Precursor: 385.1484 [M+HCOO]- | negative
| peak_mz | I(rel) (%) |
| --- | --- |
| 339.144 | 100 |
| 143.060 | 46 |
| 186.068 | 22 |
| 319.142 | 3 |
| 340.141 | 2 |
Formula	C16H19F3N4O
Fragments	339.144 C16H18F3N4O-, 186.068 C10H8N3O-, 143.060 C9H7N2-
Rdbe	8
Groups	urea, benzene ring, piperidine, imidazole, trifluoromethyl
Smiles	CC(NC(=O)N1CCCC(C(F)(F)F)C1)c1nc2ccccc2[nH]1
Instrument	Bruker timsTOF Pro 2
Collision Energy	20/40/60 eV combined
Ccs	257.6
